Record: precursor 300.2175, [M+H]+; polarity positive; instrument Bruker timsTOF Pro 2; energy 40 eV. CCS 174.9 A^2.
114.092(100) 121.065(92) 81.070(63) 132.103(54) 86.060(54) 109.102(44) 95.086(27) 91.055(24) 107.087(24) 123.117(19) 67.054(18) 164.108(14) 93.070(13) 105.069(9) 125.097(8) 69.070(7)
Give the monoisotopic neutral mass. 299.2097
State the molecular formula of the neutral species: C16H29NO4
Formula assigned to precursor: C16H30NO4+
Name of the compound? 1-[2-(1-hydroxyethyl)morpholin-4-yl]-2-[2-(propan-2-yl)oxan-4-yl]ethan-1-one
Any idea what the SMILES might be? CC(C)C1CC(CC(=O)N2CCOC(C(C)O)C2)CCO1
